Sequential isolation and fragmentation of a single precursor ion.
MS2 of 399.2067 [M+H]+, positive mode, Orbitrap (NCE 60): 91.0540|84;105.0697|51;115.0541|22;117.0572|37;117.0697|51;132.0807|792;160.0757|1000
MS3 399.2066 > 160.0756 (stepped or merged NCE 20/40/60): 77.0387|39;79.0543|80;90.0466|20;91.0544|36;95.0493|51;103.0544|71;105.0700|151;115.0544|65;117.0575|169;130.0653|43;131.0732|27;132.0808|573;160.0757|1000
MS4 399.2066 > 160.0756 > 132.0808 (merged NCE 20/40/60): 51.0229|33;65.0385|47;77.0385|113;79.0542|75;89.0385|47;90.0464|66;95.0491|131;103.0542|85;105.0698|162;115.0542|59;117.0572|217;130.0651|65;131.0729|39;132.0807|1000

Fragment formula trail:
C26H27N2O2+ -(C16H17NO)-> C10H10NO+ -(CO)-> C9H10N+
Identify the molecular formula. C26H26N2O2
Propose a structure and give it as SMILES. CC(NC(=O)C(Cc1ccccc1)Cc1ccccc1)c1ccc2c(c1)CC(=O)N2
